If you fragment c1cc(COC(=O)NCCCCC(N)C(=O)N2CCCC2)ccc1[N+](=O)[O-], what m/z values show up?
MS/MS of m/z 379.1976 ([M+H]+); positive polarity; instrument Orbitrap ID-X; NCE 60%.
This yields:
55.054	3
56.049	4
72.081	100
78.046	22
82.065	3
84.081	48
98.060	3
100.076	4
106.041	25
136.039	18
173.120	11
219.114	7
